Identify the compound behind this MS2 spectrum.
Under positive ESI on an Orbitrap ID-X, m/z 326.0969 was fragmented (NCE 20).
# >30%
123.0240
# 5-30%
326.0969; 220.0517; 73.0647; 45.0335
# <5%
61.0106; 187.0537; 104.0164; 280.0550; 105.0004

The [M+H]+ assignment implies a neutral mass of 326.0969 - 1.0073 = 325.0896 Da.
We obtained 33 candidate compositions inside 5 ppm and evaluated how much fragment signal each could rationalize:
C14H16FN3O3S -0.1 ppm, 100%
C9H17ClFN7OS +2.6 ppm, 99%
C8H17FN7O2PS +3.1 ppm, 100%
C9H11F4N7O2 -4.3 ppm, 93%
C16H17ClFNO3 +4.7 ppm, 93%
Result: C14H16FN3O3S (-0.1 ppm, RDBE 8). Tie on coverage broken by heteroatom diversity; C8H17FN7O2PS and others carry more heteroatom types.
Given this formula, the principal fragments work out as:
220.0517 C10H7FN3O2+, loss of C4H10OS
123.0240 C7H4FO+, loss of C7H13N3O2S
73.0647 C4H9O+, loss of C10H8FN3O2S
61.0106 C2H5S+, loss of C12H12FN3O3
45.0335 C2H5O+, loss of C12H12FN3O2S
Annotation: CCOCCSc1nnc(CNC(=O)c2ccc(F)cc2)o1, C14H16FN3O3S
Caveat: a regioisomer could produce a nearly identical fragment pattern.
